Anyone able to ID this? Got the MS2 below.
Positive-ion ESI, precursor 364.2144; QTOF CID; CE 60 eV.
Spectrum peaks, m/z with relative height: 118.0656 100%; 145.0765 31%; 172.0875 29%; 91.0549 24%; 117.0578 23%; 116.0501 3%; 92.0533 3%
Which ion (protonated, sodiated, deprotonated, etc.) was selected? [M+H]+. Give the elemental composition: C21H25N5O. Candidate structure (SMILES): C(=O)(c1ccc(NCc2ccc(-n3cncn3)c(C)c2)cc1)N(CC)CC.
